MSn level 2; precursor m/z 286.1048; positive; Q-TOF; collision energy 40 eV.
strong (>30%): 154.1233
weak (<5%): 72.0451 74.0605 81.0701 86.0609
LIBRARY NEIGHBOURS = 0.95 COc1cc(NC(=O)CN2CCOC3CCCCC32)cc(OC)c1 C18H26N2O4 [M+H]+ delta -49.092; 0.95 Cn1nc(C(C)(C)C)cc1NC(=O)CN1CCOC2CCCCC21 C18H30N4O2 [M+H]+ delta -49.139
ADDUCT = [M+H]+
CANDIDATE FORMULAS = C9H20NO7P (-0.8 ppm), C12H19N3OS2 (+2.0 ppm), C14H17F2NOS (-8.3 ppm); 33 CHNOPSFCl formulas within 10 ppm
FORMULA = C12H19N3OS2
GROUPS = tertiary amine; thioether; morpholine
NAME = 4-{[5-(methylsulfanyl)-1,3,4-thiadiazol-2-yl]methyl}-octahydro-2H-1,4-benzoxazine
SMILES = CSc1nnc(CN2CCOC3CCCCC32)s1
